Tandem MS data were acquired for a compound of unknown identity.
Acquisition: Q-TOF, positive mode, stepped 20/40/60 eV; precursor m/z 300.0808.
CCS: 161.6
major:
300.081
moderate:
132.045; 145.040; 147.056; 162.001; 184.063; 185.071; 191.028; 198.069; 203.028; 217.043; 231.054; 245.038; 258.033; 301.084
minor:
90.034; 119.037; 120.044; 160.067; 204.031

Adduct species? [M+H]+
Identify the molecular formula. C15H13N3O2S
Moieties: thioether, benzene ring, pyrimidine
Structure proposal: C=CCn1c(SCc2ccon2)nc2ccccc2c1=O
Name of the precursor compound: 2-{[(1,2-oxazol-3-yl)methyl]sulfanyl}-3-(prop-2-en-1-yl)-3,4-dihydroquinazolin-4-one
